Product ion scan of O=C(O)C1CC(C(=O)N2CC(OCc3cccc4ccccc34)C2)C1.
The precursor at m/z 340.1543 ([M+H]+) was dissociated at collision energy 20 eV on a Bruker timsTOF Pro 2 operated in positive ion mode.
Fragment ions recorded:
(138.0559 10%) [C7H8NO2+]
(141.0709 54%) [C11H9+]
(155.0864 7%) [C12H11+]
(164.0716 4%) [C9H10NO2+]
(167.0864 73%) [C13H11+]
(168.0671 4%) [C8H10NO3+]
(179.0868 26%) [C14H11+]
(197.0973 6%) [C14H13O+]
(294.1492 5%) [C19H20NO2+]
(310.1445 5%) [C19H20NO3+]
(322.1446 100%) [C20H20NO3+]
(340.1549 62%) [C20H22NO4+]
